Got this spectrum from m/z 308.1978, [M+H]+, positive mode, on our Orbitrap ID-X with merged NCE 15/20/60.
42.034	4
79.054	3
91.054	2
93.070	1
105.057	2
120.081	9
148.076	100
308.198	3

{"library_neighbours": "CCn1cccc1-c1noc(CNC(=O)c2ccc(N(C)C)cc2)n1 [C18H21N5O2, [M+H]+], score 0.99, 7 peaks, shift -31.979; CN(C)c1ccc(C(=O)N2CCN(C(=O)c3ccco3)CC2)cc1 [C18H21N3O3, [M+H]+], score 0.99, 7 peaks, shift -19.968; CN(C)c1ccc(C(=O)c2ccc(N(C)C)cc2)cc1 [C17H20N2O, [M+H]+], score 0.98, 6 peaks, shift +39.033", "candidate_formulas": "C13H26FN3O4 (-0.7 ppm), C9H25N9OS (+0.8 ppm), C15H30ClNO3 (-2.9 ppm), C16H25N3O3 (+3.0 ppm); 6 CHNOPSFCl formulas within 5 ppm", "formula": "C16H25N3O3", "fragments": "148.076 C9H10NO+; 120.081 C8H10N+; 79.054 C6H7+; 42.034 C2H4N+", "class": "Benzoic acids and derivatives", "smiles": "CN(C)c1ccc(C(=O)NCCCCCCC(=O)NO)cc1"}
